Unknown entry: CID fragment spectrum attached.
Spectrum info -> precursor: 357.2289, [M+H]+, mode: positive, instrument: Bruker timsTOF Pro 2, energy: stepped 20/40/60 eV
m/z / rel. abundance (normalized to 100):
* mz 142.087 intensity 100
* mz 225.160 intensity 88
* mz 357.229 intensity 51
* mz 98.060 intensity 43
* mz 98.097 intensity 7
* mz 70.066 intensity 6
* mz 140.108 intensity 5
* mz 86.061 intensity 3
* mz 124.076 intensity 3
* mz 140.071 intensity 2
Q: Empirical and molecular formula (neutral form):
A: C20H28N4O2
Q: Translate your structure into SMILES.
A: Cc1nc2ccccc2n1C1CCN(CC(O)CN2CCCC2=O)CC1
